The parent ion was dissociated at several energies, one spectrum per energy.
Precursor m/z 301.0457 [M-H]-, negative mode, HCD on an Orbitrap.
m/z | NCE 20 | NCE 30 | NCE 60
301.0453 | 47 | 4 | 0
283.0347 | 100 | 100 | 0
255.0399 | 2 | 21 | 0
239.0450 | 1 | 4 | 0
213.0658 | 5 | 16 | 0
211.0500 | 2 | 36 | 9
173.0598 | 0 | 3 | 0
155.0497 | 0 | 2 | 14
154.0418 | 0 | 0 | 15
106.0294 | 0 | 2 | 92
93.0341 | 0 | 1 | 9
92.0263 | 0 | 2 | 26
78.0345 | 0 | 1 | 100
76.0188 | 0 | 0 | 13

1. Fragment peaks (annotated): 283.0347 C14H7N2O5-, 255.0399 C13H7N2O4-, 213.0658 C12H9N2O2-, 211.0500 C12H7N2O2-, 106.0294 C6H4NO-, 92.0263 C6H4O-
2. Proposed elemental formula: C14H10N2O6
3. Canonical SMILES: O=C(O)c1cc(N=Nc2ccc(O)c(C(=O)O)c2)ccc1O
4. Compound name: Olsalazine
